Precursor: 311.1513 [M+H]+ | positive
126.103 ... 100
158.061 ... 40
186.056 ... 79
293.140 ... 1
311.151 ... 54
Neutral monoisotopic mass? 310.1430. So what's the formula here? C17H18N4O2. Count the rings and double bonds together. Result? 11. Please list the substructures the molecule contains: amide; benzene ring; pyridine; pyrazole. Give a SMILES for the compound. CCc1cc(NC(=O)Cc2cc3ccccc3[nH]c2=O)n(C)n1. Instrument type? Bruker timsTOF Pro 2. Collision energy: 20 eV. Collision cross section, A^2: 176.7.
